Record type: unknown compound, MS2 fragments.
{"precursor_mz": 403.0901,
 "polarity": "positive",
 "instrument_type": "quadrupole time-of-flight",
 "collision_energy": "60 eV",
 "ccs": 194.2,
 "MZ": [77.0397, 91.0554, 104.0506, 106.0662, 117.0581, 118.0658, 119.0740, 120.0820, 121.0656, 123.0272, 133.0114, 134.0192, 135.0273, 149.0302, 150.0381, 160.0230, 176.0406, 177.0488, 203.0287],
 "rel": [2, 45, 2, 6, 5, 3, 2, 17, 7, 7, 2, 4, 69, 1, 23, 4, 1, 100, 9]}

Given [M+H]+, one obtains M = 403.0901 - 1.0073 = 402.0828 Da.
Formula: C18H18N4O3S2, +2.0 ppm, RDBE 12 (one of 229 candidates at 10 ppm).
Assign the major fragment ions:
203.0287 C10H7N2OS+, loss of C8H12N2O2S
177.0488 C9H9N2S+, loss of C9H10N2O3S
160.0230 C9H6NS+, loss of C9H13N3O3S
123.0272 C7H7S+, loss of C11H12N4O3S
120.0820 C8H10N+, loss of C10H9N3O3S2
117.0581 C8H7N+, loss of C10H12N3O3S2
91.0554 C7H7+, loss of C11H12N4O3S2; benzyl/tropylium
Candidate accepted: Cc1cc(S(N)(=O)=O)ccc1CNC(=O)Nc1ncc(-c2ccccc2)s1, C18H18N4O3S2.
